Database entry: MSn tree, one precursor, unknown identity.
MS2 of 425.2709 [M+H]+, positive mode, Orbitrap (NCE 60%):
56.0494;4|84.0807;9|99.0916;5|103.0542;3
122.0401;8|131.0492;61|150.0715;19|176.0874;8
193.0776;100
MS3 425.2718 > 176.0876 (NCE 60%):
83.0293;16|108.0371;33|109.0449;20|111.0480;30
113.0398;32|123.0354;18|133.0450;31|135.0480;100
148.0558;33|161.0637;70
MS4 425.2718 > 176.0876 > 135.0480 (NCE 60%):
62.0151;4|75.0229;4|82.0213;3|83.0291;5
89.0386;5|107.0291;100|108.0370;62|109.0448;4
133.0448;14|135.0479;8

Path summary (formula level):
C25H34FN4O+ -(C14H23N3O)-> C11H11FN+ -(C3H5)-> C8H6FN+
Q: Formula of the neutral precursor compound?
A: C25H33FN4O
Q: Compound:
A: Camicinal
Q: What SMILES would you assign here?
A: C1CN(Cc2ccc(CC(=O)N3CCC(Nc4cccc(F)c4)CC3)cc2)CC(C)N1
